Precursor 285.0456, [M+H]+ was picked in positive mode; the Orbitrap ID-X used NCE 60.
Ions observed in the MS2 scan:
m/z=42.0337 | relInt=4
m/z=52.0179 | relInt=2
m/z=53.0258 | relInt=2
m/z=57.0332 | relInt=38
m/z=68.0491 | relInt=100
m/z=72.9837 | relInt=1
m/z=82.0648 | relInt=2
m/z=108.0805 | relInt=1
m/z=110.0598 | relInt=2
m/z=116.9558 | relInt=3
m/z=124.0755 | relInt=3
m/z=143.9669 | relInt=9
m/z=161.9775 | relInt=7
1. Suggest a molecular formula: C12H13ClN2O2S
2. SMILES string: CCc1onc(C)c1C[S+]([O-])c1ncccc1Cl
